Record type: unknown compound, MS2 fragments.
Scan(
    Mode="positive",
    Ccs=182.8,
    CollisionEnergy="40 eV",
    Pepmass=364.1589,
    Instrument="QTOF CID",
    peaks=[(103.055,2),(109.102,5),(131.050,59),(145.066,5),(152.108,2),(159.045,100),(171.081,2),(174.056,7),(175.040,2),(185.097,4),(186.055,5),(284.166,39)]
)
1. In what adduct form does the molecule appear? [M+H]+
2. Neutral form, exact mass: 363.1504
3. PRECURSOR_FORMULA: C19H26NO4S+
4. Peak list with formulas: 284.166 C18H22NO2+, 159.045 C10H7O2+, 131.050 C9H7O+
5. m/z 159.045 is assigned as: C10H7O2+
6. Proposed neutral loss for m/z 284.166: CH4O2S
7. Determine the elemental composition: C19H25NO4S
8. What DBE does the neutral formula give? 8
9. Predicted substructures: amide; benzene ring; furan
10. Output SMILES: CC1CCCC(C)N(C(=O)c2oc3ccccc3c2CS(C)(=O)=O)C1
11. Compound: 1-[3-(methanesulfonylmethyl)-1-benzofuran-2-carbonyl]-2,6-dimethylazepane
